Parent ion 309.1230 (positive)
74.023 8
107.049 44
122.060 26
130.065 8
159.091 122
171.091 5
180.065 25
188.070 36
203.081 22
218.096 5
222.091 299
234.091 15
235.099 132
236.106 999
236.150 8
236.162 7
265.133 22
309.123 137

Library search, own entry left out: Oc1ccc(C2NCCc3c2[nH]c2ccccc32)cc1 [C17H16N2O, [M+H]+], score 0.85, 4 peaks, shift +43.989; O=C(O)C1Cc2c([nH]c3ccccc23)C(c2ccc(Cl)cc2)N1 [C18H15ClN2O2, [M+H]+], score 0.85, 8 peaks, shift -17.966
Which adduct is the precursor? [M+H]+
Neutral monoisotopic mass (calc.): 308.1161
Best-fit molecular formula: C18H16N2O3
Report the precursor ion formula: C18H17N2O3+
What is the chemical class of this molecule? Alkaloids and derivatives > Harmala alkaloids
Can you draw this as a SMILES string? O=C(O)C1Cc2c([nH]c3ccccc23)C(c2ccc(O)cc2)N1
Which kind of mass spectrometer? Orbitrap ID-X
CE: 20% (normalized)
